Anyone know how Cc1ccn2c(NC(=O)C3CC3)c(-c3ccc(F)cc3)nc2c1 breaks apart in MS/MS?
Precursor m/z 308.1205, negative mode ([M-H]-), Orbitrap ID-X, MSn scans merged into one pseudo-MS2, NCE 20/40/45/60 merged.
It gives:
big peaks (>30%): 308.1202. mid-size peaks (5-30%): 238.0785; 239.0862; 240.0941; 266.0733; 290.1097. small peaks (<5%): 84.0448; 117.0458.
